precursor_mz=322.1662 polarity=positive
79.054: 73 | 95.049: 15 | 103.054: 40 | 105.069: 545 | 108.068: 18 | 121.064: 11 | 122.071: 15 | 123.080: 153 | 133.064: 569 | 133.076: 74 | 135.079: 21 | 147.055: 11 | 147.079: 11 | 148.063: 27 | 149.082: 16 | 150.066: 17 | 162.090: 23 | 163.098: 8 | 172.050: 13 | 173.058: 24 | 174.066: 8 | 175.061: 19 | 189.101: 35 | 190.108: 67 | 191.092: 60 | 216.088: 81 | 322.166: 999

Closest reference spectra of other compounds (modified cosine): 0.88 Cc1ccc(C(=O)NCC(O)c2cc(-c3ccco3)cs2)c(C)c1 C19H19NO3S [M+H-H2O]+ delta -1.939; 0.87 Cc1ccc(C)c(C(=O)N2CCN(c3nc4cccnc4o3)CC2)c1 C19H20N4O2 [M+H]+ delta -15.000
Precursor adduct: [M+H]+
Give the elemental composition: C18H19N5O
Peak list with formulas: 216.088 C10H10N5O+, 190.108 C9H12N5+, 189.101 C9H11N5+, 133.064 C9H9O+, 105.069 C8H9+, 103.054 C8H7+
Rings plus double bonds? 12
Translate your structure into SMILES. Cc1ccc(C)c(C(=O)Nc2cnc(-n3nc(C)cc3C)nc2)c1
Instrument: Orbitrap ID-X
CE: merged NCE 20/60
